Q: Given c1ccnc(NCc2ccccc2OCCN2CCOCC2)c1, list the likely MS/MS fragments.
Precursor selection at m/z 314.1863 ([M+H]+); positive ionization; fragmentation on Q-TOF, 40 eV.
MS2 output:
strong (>30%): 112.076 [C6H10NO+] 114.092 [C6H12NO+]
medium (5-30%): 70.065 [C4H8N+] 84.081 [C5H10N+] 85.052 [C4H7NO+] 91.055 [C7H7+] 135.081 [C9H11O+] 220.133 [C13H18NO2+]
weak (<5%): 84.044 [C4H6NO+] 98.060 [C5H8NO+] 107.086 [C8H11+]
Collision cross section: 168.8
